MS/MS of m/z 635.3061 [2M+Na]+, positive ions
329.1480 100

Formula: C16H22N2O4
Fragments: 329.1480 C16H22N2NaO4+
Instrument: Bruker timsTOF Pro 2
Collision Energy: 20/40/60 eV combined
Ccs: 239.5
